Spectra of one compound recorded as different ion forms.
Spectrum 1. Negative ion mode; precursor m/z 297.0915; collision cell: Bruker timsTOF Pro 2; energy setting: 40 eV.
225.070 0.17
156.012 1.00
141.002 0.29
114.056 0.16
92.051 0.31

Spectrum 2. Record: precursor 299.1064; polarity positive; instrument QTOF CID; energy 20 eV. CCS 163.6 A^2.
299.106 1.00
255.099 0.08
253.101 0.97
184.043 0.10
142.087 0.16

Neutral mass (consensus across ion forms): 298.0988 from 297.0915 as [M-H]-, 298.0991 from 299.1064 as [M+H]+
{"formula": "C13H18N2O4S", "fragments": "from the [M-H]- precursor, 225.070 C10H13N2O2S-, 156.012 C6H6NO2S-, 141.002 C6H5O2S-, 114.056 C5H8NO2-, 92.051 C6H6N-", "smiles": "O=C(O)C1CCCN1CCNS(=O)(=O)c1ccccc1"}
